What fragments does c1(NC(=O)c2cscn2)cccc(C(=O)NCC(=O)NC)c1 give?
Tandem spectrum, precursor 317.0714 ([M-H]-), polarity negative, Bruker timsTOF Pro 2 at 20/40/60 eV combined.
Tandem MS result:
STRONG (30-100%)	232.074,317.072
MEDIUM (5-30%)	83.992,113.036,118.030
WEAK (0-5%)	175.051,201.032
